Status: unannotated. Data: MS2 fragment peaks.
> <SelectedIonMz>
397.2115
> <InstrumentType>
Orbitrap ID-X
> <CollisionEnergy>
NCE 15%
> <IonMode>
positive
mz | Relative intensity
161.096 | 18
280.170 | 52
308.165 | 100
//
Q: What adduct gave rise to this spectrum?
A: [M+H]+
Q: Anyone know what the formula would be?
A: C23H28N2O4
Q: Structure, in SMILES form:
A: COC(=O)CNC(=O)C(Cc1ccccc1)NC(=O)c1ccc(C(C)(C)C)cc1
